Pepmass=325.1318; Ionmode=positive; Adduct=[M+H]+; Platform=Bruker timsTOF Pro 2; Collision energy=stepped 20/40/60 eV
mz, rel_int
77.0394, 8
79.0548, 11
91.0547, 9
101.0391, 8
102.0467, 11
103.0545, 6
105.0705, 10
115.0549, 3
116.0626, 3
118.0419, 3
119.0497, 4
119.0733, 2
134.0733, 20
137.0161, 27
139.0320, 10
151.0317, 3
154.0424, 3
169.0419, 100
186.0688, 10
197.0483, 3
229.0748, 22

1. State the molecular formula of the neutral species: C16H21ClN2O3
2. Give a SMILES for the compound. COCC(NC(=O)NC1C=CC(CO)C1)c1ccc(Cl)cc1
3. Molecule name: 1-[1-(4-chlorophenyl)-2-methoxyethyl]-3-[(1S,4R)-4-(hydroxymethyl)cyclopent-2-en-1-yl]urea
